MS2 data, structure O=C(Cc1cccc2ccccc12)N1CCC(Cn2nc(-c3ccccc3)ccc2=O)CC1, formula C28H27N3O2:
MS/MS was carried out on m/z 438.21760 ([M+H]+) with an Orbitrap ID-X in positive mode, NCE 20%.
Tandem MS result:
big peaks, over 30% at m/z 270.16022 [C16H20N3O+],438.21765 [C28H28N3O2+].
mid-size peaks, 5 to 30% at m/z 98.09615 [C6H12N+].
small peaks, up to 5% at m/z 141.06976 [C11H9+].
